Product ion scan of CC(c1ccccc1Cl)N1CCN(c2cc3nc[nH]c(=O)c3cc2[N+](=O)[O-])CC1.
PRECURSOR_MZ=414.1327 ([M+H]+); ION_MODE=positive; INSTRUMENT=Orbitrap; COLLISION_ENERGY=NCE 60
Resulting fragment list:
  44.049/25
  95.049/84
  103.054/1000
  104.062/23
  139.031/981
  144.055/26
  174.066/212
  175.074/44
  187.061/85
  188.082/34
  240.088/22
  242.104/32
